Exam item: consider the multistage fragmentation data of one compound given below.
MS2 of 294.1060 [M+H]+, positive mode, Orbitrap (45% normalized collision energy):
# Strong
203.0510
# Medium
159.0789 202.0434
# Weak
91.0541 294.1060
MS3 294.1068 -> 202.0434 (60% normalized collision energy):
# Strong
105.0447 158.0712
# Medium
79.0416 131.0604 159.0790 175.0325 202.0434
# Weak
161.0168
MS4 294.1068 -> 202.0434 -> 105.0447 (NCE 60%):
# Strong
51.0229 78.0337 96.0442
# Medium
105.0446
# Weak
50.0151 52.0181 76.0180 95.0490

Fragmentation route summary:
C17H16N3S+ -(C7H8)-> C10H8N3S+
So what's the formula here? C17H15N3S. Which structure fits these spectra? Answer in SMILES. Cc1cc(SCc2ccccc2)nc(-c2cccnc2)n1.
